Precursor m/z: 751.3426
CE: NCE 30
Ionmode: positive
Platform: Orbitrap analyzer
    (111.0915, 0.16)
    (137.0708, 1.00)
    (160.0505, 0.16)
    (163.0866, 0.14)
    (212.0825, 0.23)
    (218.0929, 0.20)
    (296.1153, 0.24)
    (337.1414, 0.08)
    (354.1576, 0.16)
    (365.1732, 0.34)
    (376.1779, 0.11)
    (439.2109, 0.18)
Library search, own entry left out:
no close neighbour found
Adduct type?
[M+H]+
Which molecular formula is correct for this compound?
C37H42N12O6
Which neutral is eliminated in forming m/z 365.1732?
C18H22N6O4
Identified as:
STING agonist-3
Candidate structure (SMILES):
NC(=O)c1cc(OCCCO)c2c(c1)nc(NC(=O)c1cc(C)nn1CC)n2CC=CCn1c(NC(=O)c2cc(C)nn2CC)nc2cc(C(N)=O)ccc21
